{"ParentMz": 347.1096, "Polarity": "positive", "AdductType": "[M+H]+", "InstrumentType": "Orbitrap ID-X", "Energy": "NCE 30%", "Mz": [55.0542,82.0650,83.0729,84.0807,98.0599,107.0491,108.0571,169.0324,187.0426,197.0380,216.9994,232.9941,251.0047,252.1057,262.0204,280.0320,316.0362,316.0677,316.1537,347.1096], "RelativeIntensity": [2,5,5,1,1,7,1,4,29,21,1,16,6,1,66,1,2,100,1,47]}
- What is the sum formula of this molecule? C14H22N2O4S2
- Identify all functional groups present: sulfone, secondary amine, sulfonamide, benzene ring, piperidine
- Translate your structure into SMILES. c1cc(S(C)(=O)=O)cc(S(=O)(=O)N2CCC(NC)CC2)c1C
